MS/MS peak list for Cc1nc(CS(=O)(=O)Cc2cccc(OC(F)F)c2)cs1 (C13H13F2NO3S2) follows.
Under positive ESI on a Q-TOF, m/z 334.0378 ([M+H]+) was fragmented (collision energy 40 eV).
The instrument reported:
268.0593: 5, 202.0693: 3, 200.0546: 3, 161.0464: 2, 157.0463: 100 [C8H7F2O+], 127.0556: 4 [C7H8FO+], 113.0299: 46 [C5H7NS+], 112.0220: 69 [C5H6NS+], 109.0454: 16 [C7H6F+], 107.0499: 7,
72.0033: 3, 70.9959: 14
CCS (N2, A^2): 162.9
